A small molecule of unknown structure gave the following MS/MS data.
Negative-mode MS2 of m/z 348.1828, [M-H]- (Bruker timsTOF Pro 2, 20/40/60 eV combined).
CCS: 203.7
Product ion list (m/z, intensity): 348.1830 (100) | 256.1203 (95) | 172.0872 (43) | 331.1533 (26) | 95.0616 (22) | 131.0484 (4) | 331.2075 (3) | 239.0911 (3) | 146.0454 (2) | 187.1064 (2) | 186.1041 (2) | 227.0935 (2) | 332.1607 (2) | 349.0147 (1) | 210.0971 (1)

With [M-H]- as the ion type, we get M = 348.1828 + 1.0073 = 349.1901.
27 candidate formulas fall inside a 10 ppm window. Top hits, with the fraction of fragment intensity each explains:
C20H23N5O -0.5 ppm, 95%
C12H27N7O3S +1.3 ppm, 93%
C17H24FN5O2 -3.8 ppm, 82%
Coverage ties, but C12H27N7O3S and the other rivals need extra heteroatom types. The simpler C20H23N5O is right (-0.5 ppm; RDBE 12).
Main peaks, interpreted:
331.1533 C20H19N4O-, loss of ammonia (H3N)
256.1203 C13H14N5O-, loss of toluene (C7H8)
172.0872 C10H10N3-, loss of C10H12N2O
131.0484 C9H7O-, loss of C11H15N5
95.0616 C5H7N2-, loss of C15H15N3O
Fragment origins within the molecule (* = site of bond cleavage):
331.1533 *C(Cc1ccccc1)C(=O)NCc1ccc(-n2nc(C)cc2C)nc1
256.1203 *C(N)C(=O)NCc1ccc(-n2nc(C)cc2C)nc1
172.0872 *c1ccc(-n2nc(C)cc2C)nc1
131.0484 *C(=O)C(*)Cc1ccccc1
Conclusion: 2-amino-N-{[6-(3,5-dimethyl-1H-pyrazol-1-yl)pyridin-3-yl]methyl}-3-phenylpropanamide, C20H23N5O, Cc1cc(C)n(-c2ccc(CNC(=O)C(N)Cc3ccccc3)cn2)n1.
